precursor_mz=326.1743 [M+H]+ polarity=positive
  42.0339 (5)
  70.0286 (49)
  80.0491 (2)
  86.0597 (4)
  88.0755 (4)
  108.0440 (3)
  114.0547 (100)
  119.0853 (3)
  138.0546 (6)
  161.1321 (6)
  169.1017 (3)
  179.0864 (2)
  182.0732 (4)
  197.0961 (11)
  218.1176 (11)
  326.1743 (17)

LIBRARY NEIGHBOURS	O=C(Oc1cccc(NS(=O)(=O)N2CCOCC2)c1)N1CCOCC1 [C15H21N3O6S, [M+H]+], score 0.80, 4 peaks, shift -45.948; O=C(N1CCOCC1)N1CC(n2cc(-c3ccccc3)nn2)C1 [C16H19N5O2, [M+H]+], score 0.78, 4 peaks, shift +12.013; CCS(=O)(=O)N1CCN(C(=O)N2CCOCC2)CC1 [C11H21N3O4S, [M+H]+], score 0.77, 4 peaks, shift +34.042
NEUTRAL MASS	325.1678
CANDIDATE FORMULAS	C12H27N3O5S (-0.4 ppm), C10H21F2N7O3 (-1.1 ppm), C20H23NO3 (-2.4 ppm); 16 CHNOPSFCl formulas within 5 ppm
FORMULA	C20H23NO3
SMILES	Cc1ccc(C(CC(=O)N2CCOCC2)c2ccccc2)c(O)c1
INSTRUMENT	Orbitrap ID-X
COLLISION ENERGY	NCE 20/30/60 merged
